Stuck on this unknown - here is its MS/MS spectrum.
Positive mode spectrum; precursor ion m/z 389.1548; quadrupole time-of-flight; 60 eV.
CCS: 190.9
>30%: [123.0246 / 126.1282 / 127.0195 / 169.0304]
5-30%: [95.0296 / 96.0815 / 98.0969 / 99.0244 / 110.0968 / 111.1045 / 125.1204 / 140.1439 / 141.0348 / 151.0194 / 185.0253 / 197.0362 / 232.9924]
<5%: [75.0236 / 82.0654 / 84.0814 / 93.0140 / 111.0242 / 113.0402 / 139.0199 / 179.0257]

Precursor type [M+H]+; M(neutral) = 389.1548 - 1.0073 = 388.1475 Da.
Got 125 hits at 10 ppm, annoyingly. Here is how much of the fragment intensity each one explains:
C16H23F2N4O3P -0.2 ppm, 93%
C17H23ClF2N4O2 -0.6 ppm, 92%
C15H19F3N6O3 +1.2 ppm, 92%
C17H25FN2O5S +1.8 ppm, 99%
On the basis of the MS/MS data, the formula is C17H25FN2O5S (+1.8 ppm; 6 rings and double bonds).
Reading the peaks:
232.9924 C8H6FO5S+, loss of C9H20N2
169.0304 C8H6FO3+, loss of C9H20N2O2S
126.1282 C8H16N+, loss of C9H10FNO5S
123.0246 C7H4FO+, loss of C10H22N2O4S
111.1045 C7H13N+, loss of C10H13FNO5S
110.0968 C7H12N+, loss of C10H14FNO5S
98.0969 C6H12N+, loss of C11H14FNO5S
96.0815 C6H10N+, loss of C11H16FNO5S
95.0296 C6H4F+, loss of C11H22N2O5S
Portions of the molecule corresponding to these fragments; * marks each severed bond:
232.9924 *S(=O)(=O)c1ccc(OCC(=O)O)c(F)c1
169.0304 *c1ccc(OCC(=O)O)c(F)c1
126.1282 *C1N(C)CCCC1(C)C
123.0246 *COc1ccc(*)cc1F
Best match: 2-(2-fluoro-4-{[(1,3,3-trimethylpiperidin-2-yl)methyl]sulfamoyl}phenoxy)acetic acid (C17H25FN2O5S), SMILES CN1CCCC(C)(C)C1CNS(=O)(=O)c1ccc(OCC(=O)O)c(F)c1
